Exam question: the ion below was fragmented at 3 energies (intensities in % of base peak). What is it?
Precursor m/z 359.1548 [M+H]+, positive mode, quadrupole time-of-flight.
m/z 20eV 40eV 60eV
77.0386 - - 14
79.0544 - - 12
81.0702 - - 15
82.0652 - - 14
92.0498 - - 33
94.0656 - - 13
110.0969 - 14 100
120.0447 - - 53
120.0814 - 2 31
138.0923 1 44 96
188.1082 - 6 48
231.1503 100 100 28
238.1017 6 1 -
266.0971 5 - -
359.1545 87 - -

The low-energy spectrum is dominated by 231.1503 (C14H19N2O+), the high-energy spectrum by 110.0969 (C7H12N+).
{"fragments": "231.1503 C14H19N2O+, 188.1082 C12H14NO+, 138.0923 C8H12NO+, 120.0814 C8H10N+, 120.0447 C7H6NO+, 110.0969 C7H12N+, 94.0656 C6H8N+, 92.0498 C6H6N+", "formula": "C18H22N4O2S", "smiles": "CC(C(=O)Nc1nccs1)N1CCC(C(=O)Nc2ccccc2)CC1", "name": "N-phenyl-1-{1-[(1,3-thiazol-2-yl)carbamoyl]ethyl}piperidine-4-carboxamide"}
